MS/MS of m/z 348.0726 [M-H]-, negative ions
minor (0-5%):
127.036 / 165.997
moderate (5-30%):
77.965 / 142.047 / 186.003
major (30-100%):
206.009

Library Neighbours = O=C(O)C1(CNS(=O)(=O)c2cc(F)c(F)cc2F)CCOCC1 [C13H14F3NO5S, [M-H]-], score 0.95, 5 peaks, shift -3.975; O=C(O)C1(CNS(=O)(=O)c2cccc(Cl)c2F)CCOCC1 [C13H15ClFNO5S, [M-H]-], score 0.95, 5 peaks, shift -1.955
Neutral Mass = 349.0796
Formula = C14H17F2NO5S
Precursor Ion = C14H16F2NO5S-
Smiles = Cc1ccc(S(=O)(=O)NCC2(C(=O)O)CCOCC2)c(F)c1F
Name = 4-[(2,3-difluoro-4-methylbenzenesulfonamido)methyl]oxane-4-carboxylic acid
Instrument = Bruker timsTOF Pro 2
Collision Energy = 40 eV
Ccs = 174.3
